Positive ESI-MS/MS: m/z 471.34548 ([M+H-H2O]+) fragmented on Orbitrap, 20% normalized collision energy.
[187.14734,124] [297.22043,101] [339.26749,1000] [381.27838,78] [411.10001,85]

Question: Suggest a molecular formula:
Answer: C30H48O5
Question: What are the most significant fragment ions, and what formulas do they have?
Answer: 381.27838 C26H37O2+; 339.26749 C24H35O+; 297.22043 C21H29O+; 187.14734 C14H19+
Question: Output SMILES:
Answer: CC1CC(C(O)C(C)(C)O)OC2CC3(C)C(=C12)CC(O)C1C2(C)CCC(=O)C(C)(C)C2CCC13C
Question: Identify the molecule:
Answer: alisol F
